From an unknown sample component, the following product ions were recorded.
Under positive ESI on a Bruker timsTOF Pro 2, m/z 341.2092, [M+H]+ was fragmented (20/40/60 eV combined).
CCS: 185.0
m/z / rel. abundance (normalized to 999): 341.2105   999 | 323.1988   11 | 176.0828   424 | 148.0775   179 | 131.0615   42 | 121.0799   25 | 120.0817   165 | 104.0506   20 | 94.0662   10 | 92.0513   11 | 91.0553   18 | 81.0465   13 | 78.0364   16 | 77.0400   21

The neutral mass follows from [M+H]+ as 341.2092 - 1.0073 = 340.2019 Da.
Note: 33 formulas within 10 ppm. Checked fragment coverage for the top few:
C15H25FN6O2 -1.1 ppm, 97%
C18H24N6O +2.2 ppm, 96%
C16H29N4O2P -2.6 ppm, 97%
Result: C18H24N6O (+2.2 ppm, RDBE 10). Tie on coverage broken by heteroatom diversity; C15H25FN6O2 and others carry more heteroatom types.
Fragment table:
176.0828 C9H10N3O+, loss of C9H15N3
131.0615 C8H7N2+, loss of C10H18N4O
120.0817 C8H10N+, loss of C10H15N5O
Which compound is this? 3-[3-(5-methyl-1H-pyrazol-3-yl)piperidine-1-carbonyl]-6-(pyrrolidin-1-yl)pyridazine, C18H24N6O, SMILES C1CCN(c2ccc(C(=O)N3CCCC(c4cc(C)[nH]n4)C3)nn2)C1.
